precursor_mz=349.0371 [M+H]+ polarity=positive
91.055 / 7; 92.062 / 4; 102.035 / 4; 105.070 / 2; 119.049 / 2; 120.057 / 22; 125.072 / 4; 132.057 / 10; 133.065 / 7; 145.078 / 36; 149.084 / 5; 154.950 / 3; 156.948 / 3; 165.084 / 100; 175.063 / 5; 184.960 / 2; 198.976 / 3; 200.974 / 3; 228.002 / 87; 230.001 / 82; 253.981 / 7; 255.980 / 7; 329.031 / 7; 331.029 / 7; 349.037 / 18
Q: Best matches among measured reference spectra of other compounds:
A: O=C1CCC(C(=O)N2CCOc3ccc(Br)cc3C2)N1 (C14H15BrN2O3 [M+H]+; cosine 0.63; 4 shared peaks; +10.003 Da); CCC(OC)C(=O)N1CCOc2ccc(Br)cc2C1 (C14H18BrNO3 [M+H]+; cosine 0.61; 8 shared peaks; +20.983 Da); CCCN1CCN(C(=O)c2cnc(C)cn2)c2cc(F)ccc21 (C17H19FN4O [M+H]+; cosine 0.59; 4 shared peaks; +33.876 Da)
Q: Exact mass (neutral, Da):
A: 348.0285
Q: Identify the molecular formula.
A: C13H15BrF2N2O2
Q: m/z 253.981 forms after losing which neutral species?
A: C3H7F2N
Q: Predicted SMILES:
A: CC(F)(F)CNC(=O)N1CCOc2cc(Br)ccc2C1
Q: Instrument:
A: Bruker timsTOF Pro 2
Q: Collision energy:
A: stepped 20/40/60 eV
Q: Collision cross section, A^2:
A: 164.9
